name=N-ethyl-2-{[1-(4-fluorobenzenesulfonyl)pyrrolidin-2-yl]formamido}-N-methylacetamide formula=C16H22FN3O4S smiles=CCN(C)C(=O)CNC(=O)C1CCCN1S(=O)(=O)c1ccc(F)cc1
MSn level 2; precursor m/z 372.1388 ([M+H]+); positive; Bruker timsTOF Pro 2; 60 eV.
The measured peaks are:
74.0154 3
75.0233 7
95.0299 100
123.0363 6
158.9918 28
228.0494 4
